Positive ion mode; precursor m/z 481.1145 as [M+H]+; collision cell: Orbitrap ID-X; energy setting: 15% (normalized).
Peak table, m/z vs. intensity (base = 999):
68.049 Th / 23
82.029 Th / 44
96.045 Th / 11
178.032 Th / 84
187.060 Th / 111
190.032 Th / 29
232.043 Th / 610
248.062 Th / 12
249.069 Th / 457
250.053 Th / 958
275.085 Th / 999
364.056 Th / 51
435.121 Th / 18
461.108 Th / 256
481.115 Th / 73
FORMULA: C21H19F3N4O4S
SMILES: Cc1cc(CSc2ccccc2C(=O)NCCNc2ccc(C(F)(F)F)cc2[N+](=O)[O-])on1
